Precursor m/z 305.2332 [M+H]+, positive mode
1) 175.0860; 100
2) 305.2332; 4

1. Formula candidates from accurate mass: C17H28N4O (-1.3 ppm), C16H32O5 (+3.1 ppm), C10H25FN10 (+3.8 ppm); 4 CHNOPSFCl formulas within 5 ppm
2. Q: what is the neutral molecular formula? C17H28N4O
3. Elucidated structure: O=c1n(C)c2ccc(CNCCCN(CC)CC)cc2n1C
4. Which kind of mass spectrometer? Orbitrap ID-X
5. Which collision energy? NCE 20
